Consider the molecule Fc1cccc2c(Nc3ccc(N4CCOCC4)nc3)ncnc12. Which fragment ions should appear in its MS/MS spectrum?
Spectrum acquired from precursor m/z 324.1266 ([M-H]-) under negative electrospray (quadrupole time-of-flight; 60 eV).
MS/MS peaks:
  peak_mz     Abund     label
  142.041        20   C8H4N3-
  186.047        25
  210.047        14
  219.066        13  C13H7N4-
  237.058        45 C13H6FN4-
  239.074        40 C13H8FN4-
  251.073        12 C14H8FN4-
  258.078        13  C15H8N5-
  263.061        11
  264.068        36 C14H7FN5-
  266.084        91 C14H9FN5-
  278.084       100 C15H9FN5-
Collision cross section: 181.9
